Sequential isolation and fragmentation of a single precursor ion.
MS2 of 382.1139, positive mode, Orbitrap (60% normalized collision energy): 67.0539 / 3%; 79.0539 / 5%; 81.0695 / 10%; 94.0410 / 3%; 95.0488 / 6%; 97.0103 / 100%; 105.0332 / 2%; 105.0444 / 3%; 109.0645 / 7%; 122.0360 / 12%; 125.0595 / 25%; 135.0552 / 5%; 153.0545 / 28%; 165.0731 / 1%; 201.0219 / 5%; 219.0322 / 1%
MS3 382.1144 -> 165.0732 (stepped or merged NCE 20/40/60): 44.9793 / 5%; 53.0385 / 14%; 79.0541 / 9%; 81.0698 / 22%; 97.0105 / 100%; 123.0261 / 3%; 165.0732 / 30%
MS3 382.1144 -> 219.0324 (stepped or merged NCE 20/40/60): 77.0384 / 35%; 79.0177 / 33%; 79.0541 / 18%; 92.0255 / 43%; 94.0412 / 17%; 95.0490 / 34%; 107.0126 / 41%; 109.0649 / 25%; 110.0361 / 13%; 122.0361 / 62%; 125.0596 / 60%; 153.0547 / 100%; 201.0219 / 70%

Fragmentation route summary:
C18H24NO4S2+ -(C8H11NO4S)-> C10H13S+
Ion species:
[M+H]+
Anyone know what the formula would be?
C18H23NO4S2
Molecular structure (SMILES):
COc1ccc(S(=O)(=O)NCC2(c3cccs3)CCCC2)c(OC)c1
